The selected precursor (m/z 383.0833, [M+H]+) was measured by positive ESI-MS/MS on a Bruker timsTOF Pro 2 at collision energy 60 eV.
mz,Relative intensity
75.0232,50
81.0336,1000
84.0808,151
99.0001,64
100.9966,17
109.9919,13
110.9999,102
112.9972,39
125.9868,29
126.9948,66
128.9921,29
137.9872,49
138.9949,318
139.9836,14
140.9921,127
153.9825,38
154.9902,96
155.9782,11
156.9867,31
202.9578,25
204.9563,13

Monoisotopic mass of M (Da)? 382.0754. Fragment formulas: 138.9949 C7H4ClO+; 110.9999 C6H4Cl+; 84.0808 C5H10N+; 81.0336 C5H5O+; 75.0232 C6H3+. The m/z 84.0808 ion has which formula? C5H10N+. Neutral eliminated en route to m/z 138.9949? C10H16N2O3S. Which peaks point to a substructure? 84.0808 = tetrahydropyridinium (piperidine type). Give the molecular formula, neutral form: C17H19ClN2O4S. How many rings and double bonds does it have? 9. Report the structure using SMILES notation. O=C(NCc1ccco1)c1cc(S(=O)(=O)N2CCCCC2)ccc1Cl.
